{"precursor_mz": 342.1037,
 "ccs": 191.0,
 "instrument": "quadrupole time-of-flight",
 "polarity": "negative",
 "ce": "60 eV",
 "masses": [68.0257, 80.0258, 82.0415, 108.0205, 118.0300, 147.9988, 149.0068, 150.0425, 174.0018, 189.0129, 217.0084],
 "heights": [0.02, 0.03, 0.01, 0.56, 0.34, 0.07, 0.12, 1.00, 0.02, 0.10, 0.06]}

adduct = [M-H]-
formula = C16H17N5O2S
smiles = CC(C)Oc1ccc(-c2csc(NC(=O)Cn3cncn3)n2)cc1
name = N-{4-[4-(propan-2-yloxy)phenyl]-1,3-thiazol-2-yl}-2-(1H-1,2,4-triazol-1-yl)acetamide
